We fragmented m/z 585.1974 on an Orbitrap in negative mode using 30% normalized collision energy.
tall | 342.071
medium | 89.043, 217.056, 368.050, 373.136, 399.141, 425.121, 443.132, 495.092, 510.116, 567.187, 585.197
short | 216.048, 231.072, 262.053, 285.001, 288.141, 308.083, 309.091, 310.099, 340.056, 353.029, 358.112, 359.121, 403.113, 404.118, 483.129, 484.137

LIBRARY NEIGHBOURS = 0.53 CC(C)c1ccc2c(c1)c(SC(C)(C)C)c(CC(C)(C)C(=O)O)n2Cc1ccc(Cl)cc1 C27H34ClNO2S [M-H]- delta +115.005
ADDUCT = [M-H]-
FORMULA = C34H35ClN2O3S
RDBE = 18
CLASS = Organoheterocyclic compounds > Quinolines and derivatives
SMILES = CC(C)(C)Sc1c(CC(C)(C)C(=O)O)n(Cc2ccc(Cl)cc2)c2ccc(OCc3ccc4ccccc4n3)cc12
NAME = Quiflapon
